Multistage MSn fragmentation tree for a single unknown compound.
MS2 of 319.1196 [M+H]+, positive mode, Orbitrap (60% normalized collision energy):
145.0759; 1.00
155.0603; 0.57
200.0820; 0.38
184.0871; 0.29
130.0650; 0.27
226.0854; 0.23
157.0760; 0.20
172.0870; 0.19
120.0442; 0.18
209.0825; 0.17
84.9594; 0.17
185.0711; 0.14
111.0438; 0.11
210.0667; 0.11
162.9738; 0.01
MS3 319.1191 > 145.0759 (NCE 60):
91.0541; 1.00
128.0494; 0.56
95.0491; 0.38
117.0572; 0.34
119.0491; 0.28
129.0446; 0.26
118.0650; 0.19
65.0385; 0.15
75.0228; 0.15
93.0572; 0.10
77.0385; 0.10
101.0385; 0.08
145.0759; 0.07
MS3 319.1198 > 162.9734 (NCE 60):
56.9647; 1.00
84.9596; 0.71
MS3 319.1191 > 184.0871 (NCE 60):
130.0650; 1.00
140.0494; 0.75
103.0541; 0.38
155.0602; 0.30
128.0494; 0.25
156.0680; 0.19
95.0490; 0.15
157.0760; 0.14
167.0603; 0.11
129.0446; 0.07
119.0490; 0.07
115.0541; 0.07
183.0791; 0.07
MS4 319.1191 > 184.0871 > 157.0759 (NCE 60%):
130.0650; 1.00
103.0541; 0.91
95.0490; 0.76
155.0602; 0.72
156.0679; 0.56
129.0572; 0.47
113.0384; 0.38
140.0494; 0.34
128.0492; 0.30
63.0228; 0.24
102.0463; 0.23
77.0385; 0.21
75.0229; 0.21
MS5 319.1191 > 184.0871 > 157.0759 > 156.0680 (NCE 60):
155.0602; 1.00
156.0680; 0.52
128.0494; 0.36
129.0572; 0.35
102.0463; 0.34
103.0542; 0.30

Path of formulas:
C18H15N4O2+ -(C7H5NO2)-> C11H10N3+ -(CHN)-> C10H9N2+ -(H)-> C10H8N2+
Question: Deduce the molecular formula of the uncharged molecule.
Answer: C18H14N4O2
Question: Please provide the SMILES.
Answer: Nc1cccc(-c2cc3c(Oc4cccc(O)c4)ncnc3[nH]2)c1
